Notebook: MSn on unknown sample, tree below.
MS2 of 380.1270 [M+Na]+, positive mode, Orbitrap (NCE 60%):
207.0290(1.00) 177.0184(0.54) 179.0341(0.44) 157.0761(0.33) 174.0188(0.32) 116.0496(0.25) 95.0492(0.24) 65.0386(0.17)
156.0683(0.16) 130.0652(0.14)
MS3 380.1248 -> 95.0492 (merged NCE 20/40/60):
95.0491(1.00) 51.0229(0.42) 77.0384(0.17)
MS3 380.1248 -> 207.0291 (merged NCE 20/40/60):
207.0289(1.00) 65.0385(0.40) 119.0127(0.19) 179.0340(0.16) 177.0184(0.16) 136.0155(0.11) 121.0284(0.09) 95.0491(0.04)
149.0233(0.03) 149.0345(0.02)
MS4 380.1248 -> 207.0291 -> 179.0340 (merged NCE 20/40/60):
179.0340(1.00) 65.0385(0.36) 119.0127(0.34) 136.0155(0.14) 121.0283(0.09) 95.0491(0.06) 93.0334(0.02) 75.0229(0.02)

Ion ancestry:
C20H20FNNaO4+ -(C14H13FNNaO3)-> C6H7O+
C20H20FNNaO4+ -(C9H14FO2)-> C11H6NNaO2+ -(CO)-> C10H6NNaO+
Question: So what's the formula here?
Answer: C20H20FNO4
Question: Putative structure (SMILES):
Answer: COc1cccc2c1OCC1(C(=O)O)CN(Cc3cccc(F)c3)CC21
